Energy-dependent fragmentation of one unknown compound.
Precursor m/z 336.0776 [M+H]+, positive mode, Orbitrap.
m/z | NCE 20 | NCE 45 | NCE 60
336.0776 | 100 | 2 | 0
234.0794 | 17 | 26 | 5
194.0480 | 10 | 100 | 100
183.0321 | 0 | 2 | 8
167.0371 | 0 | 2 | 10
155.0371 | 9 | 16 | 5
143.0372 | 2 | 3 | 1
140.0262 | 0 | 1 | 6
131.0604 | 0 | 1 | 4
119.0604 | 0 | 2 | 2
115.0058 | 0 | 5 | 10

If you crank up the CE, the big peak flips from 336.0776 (C15H16Cl2N5+) to 194.0480 (C9H9ClN3+).
Q: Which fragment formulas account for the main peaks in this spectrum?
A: 234.0794 C12H13ClN3+; 194.0480 C9H9ClN3+; 155.0371 C7H8ClN2+; 115.0058 C4H4ClN2+
Q: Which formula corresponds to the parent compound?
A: C15H15Cl2N5
Q: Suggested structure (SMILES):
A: Cc1nc(N2CC(Cn3cc(Cl)cn3)C2)c(C#N)c(C)c1Cl
